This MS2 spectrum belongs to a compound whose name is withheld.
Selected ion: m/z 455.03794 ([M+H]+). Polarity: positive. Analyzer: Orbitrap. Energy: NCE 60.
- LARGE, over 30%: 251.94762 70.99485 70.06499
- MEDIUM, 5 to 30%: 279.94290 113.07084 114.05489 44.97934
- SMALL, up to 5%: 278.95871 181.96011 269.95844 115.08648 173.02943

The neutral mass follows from [M+H]+ as 455.03794 - 1.0073 = 454.0307 Da.
Allowing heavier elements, C17H19BrN4O4S fits at -0.8 ppm (RDBE 10).
Reading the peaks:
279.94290 C11H7BrNOS+, loss of C6H13N3O3
278.95871 C11H8BrN2S+, loss of C6H12N2O4
251.94762 C10H7BrNS+, loss of C7H13N3O4
114.05489 C5H8NO2+, loss of C12H12BrN3O2S
113.07084 C5H9N2O+, loss of C12H11BrN2O3S
70.06499 C4H8N+, loss of C13H12BrN3O4S
Putative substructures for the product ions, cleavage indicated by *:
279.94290 *C(=O)Cc1csc(-c2cccc(Br)c2)n1
251.94762 *Cc1csc(-c2cccc(Br)c2)n1
113.07084 *C(*)CCCNC(N)=O
So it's NC(=O)NCCCC(NC(=O)Cc1csc(-c2cccc(Br)c2)n1)C(=O)O, which fits C17H19BrN4O4S.
